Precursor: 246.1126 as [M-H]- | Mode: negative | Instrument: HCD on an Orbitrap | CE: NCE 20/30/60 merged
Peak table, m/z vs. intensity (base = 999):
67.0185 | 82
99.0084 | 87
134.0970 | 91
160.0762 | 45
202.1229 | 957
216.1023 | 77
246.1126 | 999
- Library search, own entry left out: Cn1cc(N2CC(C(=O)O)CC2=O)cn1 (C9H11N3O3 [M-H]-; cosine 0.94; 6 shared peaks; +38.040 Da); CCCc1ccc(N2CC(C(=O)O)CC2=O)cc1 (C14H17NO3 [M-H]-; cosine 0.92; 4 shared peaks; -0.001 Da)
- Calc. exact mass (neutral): 247.1208
- Give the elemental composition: C14H17NO3
- Give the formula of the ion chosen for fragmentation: C14H16NO3-
- Determine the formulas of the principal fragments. 216.1023 C13H14NO2-; 202.1229 C13H16NO-; 160.0762 C10H10NO-; 134.0970 C9H12N-; 99.0084 C4H3O3-; 67.0185 C4H3O-
- Can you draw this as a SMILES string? Cc1cc(C)cc(C)c1N1CC(C(=O)O)CC1=O
